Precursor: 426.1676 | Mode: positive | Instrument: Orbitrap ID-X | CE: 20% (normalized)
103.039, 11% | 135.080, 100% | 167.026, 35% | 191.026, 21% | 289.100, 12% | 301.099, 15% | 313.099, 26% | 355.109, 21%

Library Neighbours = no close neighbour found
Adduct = [M+NH4]+
Formula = C21H25ClO6
Precursor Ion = C21H29ClNO6+
Fragments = 355.109 C21H20ClO3+; 313.099 C19H18ClO2+; 191.026 C11H8ClO+; 167.026 C9H8ClO+; 135.080 C9H11O+
Groups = alcohol; benzene ring; aryl chloride
Smiles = CCOc1ccc(Cc2cc(C3OC(CO)C(O)C(O)C3O)ccc2Cl)cc1
Name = Dapagliflozin
